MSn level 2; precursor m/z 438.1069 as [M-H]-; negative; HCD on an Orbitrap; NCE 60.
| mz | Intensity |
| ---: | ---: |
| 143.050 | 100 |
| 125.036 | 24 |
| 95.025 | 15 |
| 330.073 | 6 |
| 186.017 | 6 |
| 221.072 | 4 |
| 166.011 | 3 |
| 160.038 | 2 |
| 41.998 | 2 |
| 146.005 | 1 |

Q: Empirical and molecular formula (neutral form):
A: C23H16F3N3O3
Q: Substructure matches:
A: amide, alcohol, benzene ring, pyrimidine, trifluoromethyl
Q: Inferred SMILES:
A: O=C(Nc1cccc(C(F)(F)F)c1)c1cccc2cc(Oc3cc(CO)ncn3)ccc12
